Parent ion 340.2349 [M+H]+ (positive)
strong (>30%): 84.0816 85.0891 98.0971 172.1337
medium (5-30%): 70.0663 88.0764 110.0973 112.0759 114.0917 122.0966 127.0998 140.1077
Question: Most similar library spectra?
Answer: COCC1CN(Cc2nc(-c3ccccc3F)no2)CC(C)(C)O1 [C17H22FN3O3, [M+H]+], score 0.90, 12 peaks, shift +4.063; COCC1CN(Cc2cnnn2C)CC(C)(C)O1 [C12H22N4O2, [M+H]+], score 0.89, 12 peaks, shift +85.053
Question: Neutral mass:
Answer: 339.2270
Question: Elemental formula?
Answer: C16H29N5O3
Question: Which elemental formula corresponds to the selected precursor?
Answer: C16H30N5O3+
Question: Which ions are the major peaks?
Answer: 172.1337 C9H18NO2+, 98.0971 C6H12N+, 84.0816 C5H10N+
Question: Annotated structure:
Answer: COCC1CN(Cc2nnnn2CC2CCOCC2)CC(C)(C)O1
Question: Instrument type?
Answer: Bruker timsTOF Pro 2
Question: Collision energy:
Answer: 60 eV
Question: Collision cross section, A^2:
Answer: 185.8
